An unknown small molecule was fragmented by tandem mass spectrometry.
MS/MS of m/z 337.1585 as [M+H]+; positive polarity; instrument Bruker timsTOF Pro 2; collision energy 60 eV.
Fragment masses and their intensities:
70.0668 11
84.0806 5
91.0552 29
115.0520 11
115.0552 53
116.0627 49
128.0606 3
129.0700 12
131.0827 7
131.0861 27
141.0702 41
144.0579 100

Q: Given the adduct [M+H]+, what is the neutral mass? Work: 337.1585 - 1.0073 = 336.1512 Da.
Mass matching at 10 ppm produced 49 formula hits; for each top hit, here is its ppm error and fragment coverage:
C17H24N2O3S +1.4 ppm, 100%
C18H17FN6 +4.0 ppm, 95%
C10H21FN8O2S +6.0 ppm, 97%
The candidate C17H24N2O3S wins on explained fragment intensity; error +1.4 ppm, RDBE 7.
Fragment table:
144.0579 C10H8O+, loss of C7H17N2O2S
141.0702 C11H9+, loss of C6H16N2O3S
116.0627 C9H8+, loss of C8H17N2O3S
115.0552 C9H7+, loss of C8H18N2O3S
91.0552 C7H7+, loss of C10H18N2O3S; benzyl/tropylium
Structural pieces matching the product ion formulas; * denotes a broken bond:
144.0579 *C(=O)C1CC1c1ccccc1*
116.0627 *c1ccccc1C1CC1*
115.0552 *c1ccccc1C1CC1*
91.0552 *c1ccccc1C
Solution: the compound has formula C17H24N2O3S and SMILES CNS(=O)(=O)CC1CCCN1C(=O)C1CC1c1ccccc1C.
